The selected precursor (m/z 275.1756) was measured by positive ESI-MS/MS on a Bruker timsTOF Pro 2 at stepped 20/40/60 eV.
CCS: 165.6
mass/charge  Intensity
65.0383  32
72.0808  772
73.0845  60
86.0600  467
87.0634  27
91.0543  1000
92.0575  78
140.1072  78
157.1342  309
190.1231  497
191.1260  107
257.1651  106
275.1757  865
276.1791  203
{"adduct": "[M+H-H2O]+", "neutral_mass": "292.1787", "formula": "C16H24N2O3", "smiles": "CCCC(NC(=O)Cc1ccccc1)C(=O)NCC(C)O"}
